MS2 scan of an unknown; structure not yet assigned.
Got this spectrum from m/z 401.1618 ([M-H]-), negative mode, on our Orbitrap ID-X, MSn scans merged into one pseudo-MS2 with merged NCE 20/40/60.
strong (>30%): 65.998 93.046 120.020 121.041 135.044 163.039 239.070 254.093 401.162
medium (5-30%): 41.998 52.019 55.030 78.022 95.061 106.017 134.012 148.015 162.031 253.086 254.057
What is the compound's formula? C23H22N4O3
Write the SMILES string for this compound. c1(=O)[nH]c2c(C(=O)NC(C)c3ccccc3)cn(C)c2c(=O)n1Cc1ccccc1
